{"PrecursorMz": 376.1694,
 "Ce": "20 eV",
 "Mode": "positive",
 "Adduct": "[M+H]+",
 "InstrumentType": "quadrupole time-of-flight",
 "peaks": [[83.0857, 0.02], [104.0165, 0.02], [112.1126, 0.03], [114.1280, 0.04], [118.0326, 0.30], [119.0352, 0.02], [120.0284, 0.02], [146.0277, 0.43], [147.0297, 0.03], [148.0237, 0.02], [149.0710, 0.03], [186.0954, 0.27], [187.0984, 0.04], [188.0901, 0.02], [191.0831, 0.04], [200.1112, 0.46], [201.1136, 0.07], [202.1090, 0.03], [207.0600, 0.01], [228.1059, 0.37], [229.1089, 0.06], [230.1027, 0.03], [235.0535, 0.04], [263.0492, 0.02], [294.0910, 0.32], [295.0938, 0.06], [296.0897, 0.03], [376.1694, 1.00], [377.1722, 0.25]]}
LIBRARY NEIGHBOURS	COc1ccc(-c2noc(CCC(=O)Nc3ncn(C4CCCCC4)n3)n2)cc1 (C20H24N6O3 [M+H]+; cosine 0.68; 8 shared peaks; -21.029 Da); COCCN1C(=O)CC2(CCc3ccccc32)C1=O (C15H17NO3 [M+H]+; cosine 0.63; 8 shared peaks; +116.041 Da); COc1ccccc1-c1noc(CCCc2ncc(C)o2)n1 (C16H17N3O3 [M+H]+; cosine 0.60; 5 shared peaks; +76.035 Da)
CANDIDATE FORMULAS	C19H25N3O3S (+1.2 ppm), C13H28Cl2FN5O2 (+4.6 ppm), C17H22FN7S (-5.4 ppm), C15H26F4NO3P (+9.3 ppm), C13H30NO9P (-9.8 ppm); 82 CHNOPSFCl formulas within 10 ppm
FORMULA	C19H25N3O3S
PRECURSOR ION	C19H26N3O3S+
FRAGMENTS	294.0910 C13H16N3O3S+; 235.0535 C11H11N2O2S+; 200.1112 C10H18NOS+; 191.0831 C10H11N2O2+; 186.0954 C9H16NOS+; 149.0710 C8H9N2O+; 118.0326 C4H8NOS+; 114.1280 C7H16N+
RDBE	9
SMILES	COc1cccc(-c2noc(CSCC(=O)N(C)C3CCCCC3)n2)c1
